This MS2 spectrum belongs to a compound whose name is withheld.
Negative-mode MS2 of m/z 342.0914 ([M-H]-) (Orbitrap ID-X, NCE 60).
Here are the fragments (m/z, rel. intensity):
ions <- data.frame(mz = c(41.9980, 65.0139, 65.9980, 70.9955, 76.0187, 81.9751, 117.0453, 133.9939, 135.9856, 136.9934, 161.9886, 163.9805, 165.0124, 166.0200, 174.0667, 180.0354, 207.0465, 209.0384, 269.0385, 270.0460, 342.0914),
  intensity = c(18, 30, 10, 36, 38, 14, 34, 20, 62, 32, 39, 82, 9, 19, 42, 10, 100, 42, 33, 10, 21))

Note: [M-H]- assumed; M = 342.0914 + 1.0073 = 343.0987 Da.
Mass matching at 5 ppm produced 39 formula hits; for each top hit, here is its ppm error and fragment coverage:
C17H17N3O3S -1.1 ppm, 100%
C11H18N7O2PS +1.9 ppm, 100%
C10H14FN9O2S +3.4 ppm, 95%
C14H18FN3O4S -4.5 ppm, 94%
Coverage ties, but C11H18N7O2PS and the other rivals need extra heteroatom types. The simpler C17H17N3O3S is right (-1.1 ppm; RDBE 11).
Given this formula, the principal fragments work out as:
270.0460 C14H10N2O2S-, loss of C3H6NO
269.0385 C14H9N2O2S-, loss of C3H7NO
180.0354 C8H8N2OS-, loss of C9H8NO2
166.0200 C7H6N2OS-, loss of C10H10NO2
165.0124 C7H5N2OS-, loss of C10H11NO2
163.9805 C7H2NO2S-, loss of C10H14N2O
161.9886 C7H2N2OS-, loss of C10H14NO2
133.9939 C6H2N2S-, loss of C11H14NO3
41.9980 CNO-, loss of C16H16N2O2S; cyanate
For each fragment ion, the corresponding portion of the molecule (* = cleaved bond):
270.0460 *c1sc2[nH]c(=O)n(Cc3ccccc3)c(=O)c2c1C
269.0385 *c1sc2[nH]c(=O)n(Cc3ccccc3)c(=O)c2c1C
Output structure Cc1c(C(=O)N(C)C)sc2[nH]c(=O)n(Cc3ccccc3)c(=O)c12, formula C17H17N3O3S.
